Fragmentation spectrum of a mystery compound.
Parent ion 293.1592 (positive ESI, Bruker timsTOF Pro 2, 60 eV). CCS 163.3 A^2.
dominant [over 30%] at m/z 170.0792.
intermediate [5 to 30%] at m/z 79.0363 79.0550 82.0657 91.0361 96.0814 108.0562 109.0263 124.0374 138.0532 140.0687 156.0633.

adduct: [M+H]+
formula: C12H19F3N4O
smiles: CC(O)(CN1CCCC(Cn2cncn2)C1)C(F)(F)F
